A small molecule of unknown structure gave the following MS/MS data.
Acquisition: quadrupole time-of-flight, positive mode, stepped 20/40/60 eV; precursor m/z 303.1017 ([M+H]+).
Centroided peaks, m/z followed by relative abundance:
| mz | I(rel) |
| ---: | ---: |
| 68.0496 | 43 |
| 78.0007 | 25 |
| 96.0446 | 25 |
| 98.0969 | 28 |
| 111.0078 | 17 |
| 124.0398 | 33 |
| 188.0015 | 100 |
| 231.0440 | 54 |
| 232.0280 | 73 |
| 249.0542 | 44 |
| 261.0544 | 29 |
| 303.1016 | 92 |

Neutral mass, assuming [M+H]+: 303.1017 - 1.0073 = 302.0944 Da.
Within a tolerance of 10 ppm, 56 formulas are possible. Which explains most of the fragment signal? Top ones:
C10H12F2N6O3 +1.8 ppm, 95%
C13H20ClN2O2P -2.2 ppm, 95%
C12H18N2O5S +2.6 ppm, 100%
C15H15ClN4O +3.3 ppm, 95%
Looks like C12H18N2O5S is the answer: fragments fit, +2.6 ppm, RDBE 5.
Here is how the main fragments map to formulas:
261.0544 C9H13N2O5S+, loss of C3H6
249.0542 C8H13N2O5S+, loss of C4H6
232.0280 C8H10NO5S+, loss of C4H9N
231.0440 C8H11N2O4S+, loss of C4H8O
188.0015 C6H6NO4S+, loss of C6H13NO
124.0398 C6H6NO2+, loss of C6H13NO3S
68.0496 C4H6N+, loss of C8H13NO5S
Q: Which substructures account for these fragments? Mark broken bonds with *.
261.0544 *CN(CCO*)C(=O)c1ccc(S(=O)(=O)NC)o1
249.0542 *OCCN(*)C(=O)c1ccc(S(=O)(=O)NC)o1
188.0015 *C(=O)c1ccc(S(=O)(=O)NC)o1
124.0398 *CC1CN(C(*)=O)CCO1
Assigned: 5-(2-ethylmorpholine-4-carbonyl)-N-methylfuran-2-sulfonamide / C12H18N2O5S / CCC1CN(C(=O)c2ccc(S(=O)(=O)NC)o2)CCO1
